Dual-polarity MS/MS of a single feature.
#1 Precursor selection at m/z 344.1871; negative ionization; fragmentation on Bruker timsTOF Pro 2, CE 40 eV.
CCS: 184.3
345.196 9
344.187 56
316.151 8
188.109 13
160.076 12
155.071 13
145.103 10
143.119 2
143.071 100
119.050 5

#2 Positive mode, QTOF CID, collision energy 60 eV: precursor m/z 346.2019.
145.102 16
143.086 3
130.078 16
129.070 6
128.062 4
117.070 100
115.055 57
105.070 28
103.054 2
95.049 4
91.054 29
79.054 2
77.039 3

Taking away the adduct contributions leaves 345.1944 from 344.1871 as [M-H]-, 345.1946 from 346.2019 as [M+H]+.
1. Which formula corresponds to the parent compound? C20H27NO4
2. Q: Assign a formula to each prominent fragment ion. from the [M-H]- precursor, 188.109 C12H14NO-; 160.076 C10H10NO-; 155.071 C8H11O3-; 145.103 C11H13-; 143.071 C7H11O3-
3. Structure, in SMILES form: Cc1ccccc1C1(C(=O)NCC(C(=O)O)C2CCOCC2)CCC1
4. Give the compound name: 3-{[1-(2-methylphenyl)cyclobutyl]formamido}-2-(oxan-4-yl)propanoic acid
